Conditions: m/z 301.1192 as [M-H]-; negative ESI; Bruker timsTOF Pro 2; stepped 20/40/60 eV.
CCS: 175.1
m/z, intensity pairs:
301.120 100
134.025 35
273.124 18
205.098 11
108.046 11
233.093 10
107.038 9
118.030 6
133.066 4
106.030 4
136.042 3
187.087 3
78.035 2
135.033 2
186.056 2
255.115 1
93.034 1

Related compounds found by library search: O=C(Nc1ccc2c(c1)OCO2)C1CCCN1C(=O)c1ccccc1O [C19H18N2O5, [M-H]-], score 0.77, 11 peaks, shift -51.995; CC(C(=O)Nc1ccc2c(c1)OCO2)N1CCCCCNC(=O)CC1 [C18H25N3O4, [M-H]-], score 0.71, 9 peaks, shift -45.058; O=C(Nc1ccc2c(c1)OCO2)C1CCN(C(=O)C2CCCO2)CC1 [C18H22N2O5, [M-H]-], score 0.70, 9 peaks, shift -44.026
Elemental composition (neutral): C16H18N2O4
Propose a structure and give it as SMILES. O=C(Nc1ccc2c(c1)OCO2)C1CCCN1C(=O)C1CC1
